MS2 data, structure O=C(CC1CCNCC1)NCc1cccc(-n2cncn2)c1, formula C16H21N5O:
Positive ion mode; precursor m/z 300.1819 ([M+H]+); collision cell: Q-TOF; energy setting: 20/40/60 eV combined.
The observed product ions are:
Product m/z: 80.0499 82.0653 83.0489 89.0386 104.0496 126.0916 158.0716 175.0984 283.1561 300.1826
rel. int.: 0.022 0.279 0.032 0.021 0.032 0.475 0.204 0.069 0.043 1.000
CCS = 165.8
